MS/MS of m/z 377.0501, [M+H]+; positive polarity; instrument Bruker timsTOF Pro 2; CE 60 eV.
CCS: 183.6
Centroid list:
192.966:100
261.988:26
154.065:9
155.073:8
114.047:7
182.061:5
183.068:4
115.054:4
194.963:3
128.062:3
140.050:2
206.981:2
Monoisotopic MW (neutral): 376.0423. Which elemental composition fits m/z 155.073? C11H9N+. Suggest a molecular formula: C17H17BrN2O3. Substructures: carboxylic acid, amide, benzene ring, pyrrolidine, aryl bromide. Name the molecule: 1-[5-(3-bromophenyl)-1-methyl-1H-pyrrole-2-carbonyl]pyrrolidine-3-carboxylic acid. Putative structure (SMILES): Cn1c(C(=O)N2CCC(C(=O)O)C2)ccc1-c1cccc(Br)c1.
